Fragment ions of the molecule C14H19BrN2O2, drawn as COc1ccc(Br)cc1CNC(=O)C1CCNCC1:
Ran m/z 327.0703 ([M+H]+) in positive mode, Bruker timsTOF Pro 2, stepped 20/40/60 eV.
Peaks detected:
strong (>30%): 84.0814 [C5H10N+] 112.0765 [C6H10NO+] 198.9761 [C8H8BrO+] 327.0710 [C14H20BrN2O2+]
medium (5-30%): 89.0391 [C7H5+] 90.0471 [C7H6+] 94.0657 [C6H8N+] 168.9655 [C7H6Br+]
weak (<5%): 92.0626 [C7H8+] 120.0577 [C8H8O+] 170.9817 [C7H8Br+] 216.0035 [C8H11BrNO+]
CCS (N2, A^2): 173.6
